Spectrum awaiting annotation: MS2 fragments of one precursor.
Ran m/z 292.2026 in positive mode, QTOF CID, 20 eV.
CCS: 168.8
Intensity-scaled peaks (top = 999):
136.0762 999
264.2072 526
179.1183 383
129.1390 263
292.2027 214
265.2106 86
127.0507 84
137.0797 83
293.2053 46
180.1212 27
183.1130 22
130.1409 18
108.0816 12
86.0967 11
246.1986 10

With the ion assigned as [M+H]+, the free molecule has mass 292.2026 - 1.0073 = 291.1953.
10 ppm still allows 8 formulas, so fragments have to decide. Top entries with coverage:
C9H25N9S -0.1 ppm, 11%
C13H26FN3O3 -1.7 ppm, 14%
C16H25N3O2 +2.2 ppm, 89%
C11H26ClN7 +5.2 ppm, 65%
C9H22FN9O +7.5 ppm, 47%
The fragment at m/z 264.2072 argues against C11H26ClN7, since only C16H25N3O2 gives a fit, namely C15H26N3O+.
Best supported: C16H25N3O2, mass error +2.2 ppm, RDBE 6.
Major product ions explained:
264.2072 C15H26N3O+, loss of carbon monoxide (CO)
179.1183 C10H15N2O+, loss of C6H11NO
136.0762 C8H10NO+, loss of C8H16N2O
129.1390 C7H17N2+, loss of C9H9NO2
127.0507 C5H7N2O2+, loss of C11H19N
Likely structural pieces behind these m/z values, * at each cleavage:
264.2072 *NCCN(C(=O)c1cc[nH]c1C(C)C)C(*)CC(C)C
179.1183 *CCN(*)C(=O)c1cc[nH]c1C(C)C
136.0762 *C(=O)c1cc[nH]c1C(C)C
127.0507 *C(=O)N1CCNC(=O)C1*
Matched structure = 3-(2-methylpropyl)-4-[2-(propan-2-yl)-1H-pyrrole-3-carbonyl]piperazin-2-one, C16H25N3O2, CC(C)CC1C(=O)NCCN1C(=O)c1cc[nH]c1C(C)C
